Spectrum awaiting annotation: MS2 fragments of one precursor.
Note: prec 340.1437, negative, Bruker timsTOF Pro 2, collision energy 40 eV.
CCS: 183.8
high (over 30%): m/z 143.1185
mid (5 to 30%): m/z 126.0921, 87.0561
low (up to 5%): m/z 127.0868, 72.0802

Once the [M-H]- adduct is accounted for, M = 340.1437 + 1.0073 = 341.1510 Da.
At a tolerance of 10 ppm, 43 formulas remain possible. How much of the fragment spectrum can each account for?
C15H16FN9 -0.9 ppm, 100%
C16H24ClN3O3 +1.0 ppm, 100%
C22H19N3O -5.4 ppm, 100%
Product-ion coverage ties C16H24ClN3O3 with C15H16FN9; formula assigned as C16H24ClN3O3 (+1.0 ppm, RDBE 6).
Reading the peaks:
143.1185 C7H15N2O-, loss of C9H8ClNO2
126.0921 C7H12NO-, loss of C9H11ClN2O2
87.0561 C3H7N2O-, loss of C13H16ClNO2
72.0802 C4H10N-, loss of C12H13ClN2O3
The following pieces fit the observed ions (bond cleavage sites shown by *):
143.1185 *NC(C)C(=O)NC(C)(C)C
126.0921 *C(C)C(=O)NC(C)(C)C
72.0802 *NC(C)(C)C
Compound: COc1cc(Cl)ccc1CNC(=O)NC(C)C(=O)NC(C)(C)C; Formula: C16H24ClN3O3
